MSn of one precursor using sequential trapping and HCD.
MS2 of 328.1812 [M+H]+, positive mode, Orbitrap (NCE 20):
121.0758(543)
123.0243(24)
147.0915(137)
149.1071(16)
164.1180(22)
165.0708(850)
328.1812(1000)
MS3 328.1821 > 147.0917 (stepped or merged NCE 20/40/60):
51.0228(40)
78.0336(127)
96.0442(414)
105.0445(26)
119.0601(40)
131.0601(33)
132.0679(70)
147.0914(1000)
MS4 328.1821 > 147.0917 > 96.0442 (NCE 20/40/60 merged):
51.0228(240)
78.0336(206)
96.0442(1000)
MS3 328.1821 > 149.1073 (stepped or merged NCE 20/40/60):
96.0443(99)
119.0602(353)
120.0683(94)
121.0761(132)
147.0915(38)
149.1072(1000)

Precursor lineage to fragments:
C19H23FN3O+ -(C10H12FNO)-> C9H11N2+
C19H23FN3O+ -(C10H10FNO)-> C9H13N2+
Question: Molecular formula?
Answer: C19H22FN3O
Question: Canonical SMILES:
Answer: O=C(CCCN1CCN(c2ccccn2)CC1)c1ccc(F)cc1
Question: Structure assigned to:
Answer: Azaperone
